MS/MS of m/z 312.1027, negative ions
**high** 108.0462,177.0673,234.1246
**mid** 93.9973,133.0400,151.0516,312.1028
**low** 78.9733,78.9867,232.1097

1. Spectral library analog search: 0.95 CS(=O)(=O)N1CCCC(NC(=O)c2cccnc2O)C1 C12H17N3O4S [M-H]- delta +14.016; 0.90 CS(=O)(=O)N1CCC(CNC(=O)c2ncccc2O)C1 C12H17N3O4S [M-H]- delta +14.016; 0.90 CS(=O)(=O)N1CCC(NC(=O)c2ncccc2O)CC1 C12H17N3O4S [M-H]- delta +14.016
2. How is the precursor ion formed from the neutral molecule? [M-H]-
3. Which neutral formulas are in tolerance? C13H19N3O4S (+1.1 ppm), C8H20ClN7O2S (+3.8 ppm), C9H18F2N5O3P (-5.0 ppm), C11H18F3N3O2S (+8.9 ppm); 47 CHNOPSFCl formulas within 10 ppm
4. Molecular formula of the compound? C13H19N3O4S
5. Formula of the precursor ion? C13H18N3O4S-
6. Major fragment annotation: 234.1246 C12H16N3O2-, 177.0673 C9H9N2O2-, 151.0516 C7H7N2O2-, 108.0462 C6H6NO-, 93.9973 CH4NO2S-
7. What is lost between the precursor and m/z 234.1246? CH2O2S
8. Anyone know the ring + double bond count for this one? 6
9. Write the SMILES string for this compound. Cc1ccc(C(=O)NC2CCCN(S(C)(=O)=O)C2)c(=O)[nH]1
10. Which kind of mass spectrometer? Bruker timsTOF Pro 2
11. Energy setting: 40 eV
12. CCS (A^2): 170.8
